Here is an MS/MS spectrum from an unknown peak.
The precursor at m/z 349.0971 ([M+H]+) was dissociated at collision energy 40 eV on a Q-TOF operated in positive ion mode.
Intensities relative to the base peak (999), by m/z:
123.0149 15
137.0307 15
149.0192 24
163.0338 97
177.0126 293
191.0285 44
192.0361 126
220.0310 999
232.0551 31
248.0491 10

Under [M+H]+, neutral M equals 349.0971 - 1.0073 = 348.0898 Da.
Elemental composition C15H16N4O4S (+1.7 ppm, RDBE 10), picked from 107 formulas within 10 ppm.
Assign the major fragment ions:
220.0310 C10H8N2O2S+, loss of C5H9N2O2
192.0361 C9H8N2OS+, loss of C6H9N2O3
191.0285 C9H7N2OS+, loss of C6H10N2O3
177.0126 C8H5N2OS+, loss of C7H12N2O3
163.0338 C8H7N2S+, loss of C7H10N2O4
Each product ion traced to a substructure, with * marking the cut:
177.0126 *c1nc(OC)c2c(C)c(*)sc2n1
Structure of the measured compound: 4-methoxy-2-(methoxymethyl)-5-methyl-N-(3-methyl-1,2-oxazol-4-yl)thieno[2,3-d]pyrimidine-6-carboxamide, C15H16N4O4S, COCc1nc(OC)c2c(C)c(C(=O)Nc3conc3C)sc2n1.
